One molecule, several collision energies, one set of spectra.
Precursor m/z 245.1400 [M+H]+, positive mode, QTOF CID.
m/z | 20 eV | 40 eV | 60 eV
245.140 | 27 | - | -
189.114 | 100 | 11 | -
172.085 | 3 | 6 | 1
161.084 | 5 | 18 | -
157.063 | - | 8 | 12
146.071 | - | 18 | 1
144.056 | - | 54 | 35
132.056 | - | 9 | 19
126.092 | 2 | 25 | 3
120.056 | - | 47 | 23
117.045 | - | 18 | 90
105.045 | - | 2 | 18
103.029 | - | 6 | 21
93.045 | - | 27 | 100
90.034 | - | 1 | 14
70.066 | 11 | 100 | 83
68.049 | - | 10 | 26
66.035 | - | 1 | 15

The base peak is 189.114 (C10H13N4+) when the collision energy is low and 93.045 (C5H5N2+) when it is high.
For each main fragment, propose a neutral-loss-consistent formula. 189.114 C10H13N4+, 161.084 C8H9N4+, 146.071 C8H8N3+, 144.056 C8H6N3+, 132.056 C7H6N3+, 126.092 C7H12NO+, 120.056 C6H6N3+, 117.045 C7H5N2+
Identify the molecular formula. C13H16N4O
Proposed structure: CCC(=O)N1CCC(Nc2ccc(C#N)nc2)C1
